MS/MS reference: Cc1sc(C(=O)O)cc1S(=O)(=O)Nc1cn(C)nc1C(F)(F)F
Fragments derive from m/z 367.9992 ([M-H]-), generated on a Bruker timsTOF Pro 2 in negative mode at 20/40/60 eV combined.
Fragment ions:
Minor (<5%): m/z 149.021	308.986	159.965	260.047	245.024
Moderate (5-30%): m/z 367.999	160.973	164.044	97.011	96.003
Major (>30%): m/z 324.009
CCS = 171.1
